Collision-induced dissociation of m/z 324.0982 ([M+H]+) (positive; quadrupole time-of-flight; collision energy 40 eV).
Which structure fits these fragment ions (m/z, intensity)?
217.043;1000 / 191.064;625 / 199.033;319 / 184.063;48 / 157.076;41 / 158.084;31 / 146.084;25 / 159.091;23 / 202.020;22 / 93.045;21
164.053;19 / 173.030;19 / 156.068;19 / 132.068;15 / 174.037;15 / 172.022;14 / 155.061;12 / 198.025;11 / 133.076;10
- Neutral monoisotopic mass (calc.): 323.0904
- Deduce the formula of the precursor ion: C15H16F2N3OS+
- Formula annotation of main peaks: 217.043 C11H9N2OS+; 191.064 C10H11N2S+
- What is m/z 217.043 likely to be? C11H9N2OS+
- To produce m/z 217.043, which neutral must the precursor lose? C4H7F2N
- Neutral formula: C15H15F2N3OS
- What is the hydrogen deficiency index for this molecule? 9
- Key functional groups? urea; pyridine; thiophene
- Structure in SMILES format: c1(C)cc(-c2ncccc2NC(=O)NC2CC(F)(F)C2)cs1
